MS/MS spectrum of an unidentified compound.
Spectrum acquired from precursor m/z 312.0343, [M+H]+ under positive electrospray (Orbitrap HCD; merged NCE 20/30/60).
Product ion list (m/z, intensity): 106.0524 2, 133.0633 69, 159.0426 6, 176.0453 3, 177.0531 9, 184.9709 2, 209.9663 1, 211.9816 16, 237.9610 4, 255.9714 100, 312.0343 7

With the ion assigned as [M+H]+, the free molecule has mass 312.0343 - 1.0073 = 311.0270.
Allowing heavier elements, C12H14BrN3O2 fits at +0.3 ppm (RDBE 7).
Consistent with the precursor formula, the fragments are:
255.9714 C8H7BrN3O2+, loss of butene (C4H8)
237.9610 C8H5BrN3O+, loss of C4H10O
211.9816 C7H7BrN3+, loss of a Boc group, as isobutene + CO2 (C5H8O2)
177.0531 C8H7N3O2+, loss of C4H8Br
176.0453 C8H6N3O2+, loss of C4H9Br
159.0426 C8H5N3O+, loss of C4H10BrO
133.0633 C7H7N3+, loss of C5H8BrO2
Parts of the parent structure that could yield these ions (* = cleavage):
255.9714 *OC(=O)Nc1cc2cn[nH]c2cc1Br
237.9610 *C(=O)Nc1cc2cn[nH]c2cc1Br
211.9816 *Nc1cc2cn[nH]c2cc1Br
177.0531 *OC(=O)Nc1cc2cn[nH]c2cc1*
The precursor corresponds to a C12H14BrN3O2 species with structure CC(C)(C)OC(=O)Nc1cc2cn[nH]c2cc1Br.
